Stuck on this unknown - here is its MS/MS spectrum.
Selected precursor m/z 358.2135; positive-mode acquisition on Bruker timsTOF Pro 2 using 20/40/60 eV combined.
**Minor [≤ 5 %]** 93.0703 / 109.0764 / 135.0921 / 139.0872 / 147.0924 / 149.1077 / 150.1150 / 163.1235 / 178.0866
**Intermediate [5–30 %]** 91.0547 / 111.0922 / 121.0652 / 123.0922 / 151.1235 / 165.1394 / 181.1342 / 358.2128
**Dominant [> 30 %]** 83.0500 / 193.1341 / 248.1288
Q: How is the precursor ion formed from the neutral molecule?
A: [M+H]+
Q: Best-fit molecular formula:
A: C20H27N3O3
Q: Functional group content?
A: amide, benzene ring, pyrazole
Q: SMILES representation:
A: Cc1ccc(OCC(=O)NCC2CCOC2c2c(C)nn(C)c2C)cc1
